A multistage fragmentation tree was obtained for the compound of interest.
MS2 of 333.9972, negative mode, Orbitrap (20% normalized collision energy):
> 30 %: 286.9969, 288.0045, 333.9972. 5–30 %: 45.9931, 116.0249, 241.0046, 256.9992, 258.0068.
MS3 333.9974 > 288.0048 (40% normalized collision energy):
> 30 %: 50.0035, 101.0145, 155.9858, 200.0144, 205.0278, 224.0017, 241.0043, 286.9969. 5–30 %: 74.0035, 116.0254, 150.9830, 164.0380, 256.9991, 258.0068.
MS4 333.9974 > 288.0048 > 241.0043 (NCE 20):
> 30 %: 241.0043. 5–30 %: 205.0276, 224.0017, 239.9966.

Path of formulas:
C12H5ClN5O5- -(NO2)-> C12H5ClN4O3- -(HNO2)-> C12H4ClN3O-
How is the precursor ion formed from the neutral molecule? [M-H]-
Neutral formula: C12H6ClN5O5
Exam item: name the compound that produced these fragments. HIF-2alpha-IN-3
What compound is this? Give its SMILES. O=[N+]([O-])c1cc(Nc2ccc3nonc3c2[N+](=O)[O-])ccc1Cl
